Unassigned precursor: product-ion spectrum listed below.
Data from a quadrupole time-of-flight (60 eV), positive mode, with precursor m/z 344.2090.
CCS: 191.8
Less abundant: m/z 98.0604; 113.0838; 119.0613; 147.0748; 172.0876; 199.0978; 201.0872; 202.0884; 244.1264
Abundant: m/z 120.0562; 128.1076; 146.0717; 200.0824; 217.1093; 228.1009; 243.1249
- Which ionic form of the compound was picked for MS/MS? [M+H]+
- Deduce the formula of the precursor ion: C18H26N5O2+
- formula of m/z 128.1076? C7H14NO+
- Anyone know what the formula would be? C18H25N5O2
- Structural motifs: amide; aniline nitrogen; pyridine; pyrimidine
- Give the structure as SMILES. CCc1cc(=O)[nH]c(-c2ccc(NCCNC(=O)C(C)(C)C)nc2)n1
